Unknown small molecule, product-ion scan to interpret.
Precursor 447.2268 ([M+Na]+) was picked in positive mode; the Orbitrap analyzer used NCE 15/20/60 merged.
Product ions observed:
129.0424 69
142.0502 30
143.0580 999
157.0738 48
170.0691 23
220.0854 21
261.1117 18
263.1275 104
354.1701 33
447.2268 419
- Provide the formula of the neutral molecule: C26H28N6
- Propose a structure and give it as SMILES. c1ccc(CN(CCN(Cc2ccccn2)Cc2ccccn2)Cc2ccccn2)nc1
- Which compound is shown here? TPEN
